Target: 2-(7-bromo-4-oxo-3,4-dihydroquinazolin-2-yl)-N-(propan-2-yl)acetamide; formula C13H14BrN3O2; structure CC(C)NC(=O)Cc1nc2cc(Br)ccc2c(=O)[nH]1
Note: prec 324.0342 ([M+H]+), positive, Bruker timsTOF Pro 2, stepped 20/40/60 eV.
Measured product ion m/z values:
179.945,18;193.961,8;197.955,8;206.956,81;209.953,18;
221.955,9;236.966,42;238.980,33;263.977,47;264.961,35;
324.035,100
Ion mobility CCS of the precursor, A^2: 167.7
